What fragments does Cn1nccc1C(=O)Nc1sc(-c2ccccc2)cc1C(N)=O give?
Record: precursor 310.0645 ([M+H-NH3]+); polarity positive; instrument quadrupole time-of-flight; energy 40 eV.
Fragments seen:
strong (>30%): 109.040 [C5H5N2O+]
medium (5-30%): 228.011 [C12H6NO2S+] 172.022 [C10H6NS+] 156.045
weak (<5%): 200.017 [C11H6NOS+] 145.011 129.056
Collision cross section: 183.3
